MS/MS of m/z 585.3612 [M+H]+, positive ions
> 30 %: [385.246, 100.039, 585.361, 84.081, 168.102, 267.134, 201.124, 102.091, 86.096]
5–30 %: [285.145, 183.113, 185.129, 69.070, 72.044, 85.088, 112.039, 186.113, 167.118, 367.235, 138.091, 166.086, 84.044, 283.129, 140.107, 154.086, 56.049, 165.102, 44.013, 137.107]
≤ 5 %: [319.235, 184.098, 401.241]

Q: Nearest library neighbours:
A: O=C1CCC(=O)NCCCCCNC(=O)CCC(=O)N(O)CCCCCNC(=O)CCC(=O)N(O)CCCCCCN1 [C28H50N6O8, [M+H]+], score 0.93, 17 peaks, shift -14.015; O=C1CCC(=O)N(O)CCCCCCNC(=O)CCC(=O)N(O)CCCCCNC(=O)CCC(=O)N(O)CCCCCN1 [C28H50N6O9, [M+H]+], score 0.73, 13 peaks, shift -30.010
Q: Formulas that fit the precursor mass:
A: C25H48ClF3N8O2 (-0.3 ppm), C27H48N6O8 (+1.0 ppm), C24H49FN6O9 (-1.0 ppm), C25H53N4O9P (-1.9 ppm), C30H59Cl2O4P (+1.9 ppm); 115 CHNOPSFCl formulas within 5 ppm
Q: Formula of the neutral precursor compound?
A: C27H48N6O8
Q: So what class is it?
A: Phenylpropanoids and polyketides / Macrolactams
Q: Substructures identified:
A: lactam
Q: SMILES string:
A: O=C1CCC(=O)NCCCCCN(O)C(=O)CCC(=O)NCCCCCN(O)C(=O)CCC(=O)NCCCCCN1
Q: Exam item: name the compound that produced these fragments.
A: dehydroxynocardamine
Q: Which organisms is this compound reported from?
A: Streptomyces lividans
Q: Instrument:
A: Orbitrap ID-X, MSn scans merged into one pseudo-MS2
Q: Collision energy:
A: NCE 20/30/40/60 merged
